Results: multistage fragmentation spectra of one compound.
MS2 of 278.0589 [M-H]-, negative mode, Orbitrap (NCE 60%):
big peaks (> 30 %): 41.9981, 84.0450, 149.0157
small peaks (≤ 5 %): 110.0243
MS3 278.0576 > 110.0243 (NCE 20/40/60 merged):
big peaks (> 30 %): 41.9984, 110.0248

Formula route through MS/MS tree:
C14H13ClNO3- -(C9H9ClO)-> C5H4NO2-
1. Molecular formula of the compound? C14H14ClNO3
2. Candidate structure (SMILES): O=C(O)C1CC1C(=O)NC1CCc2c(Cl)cccc21
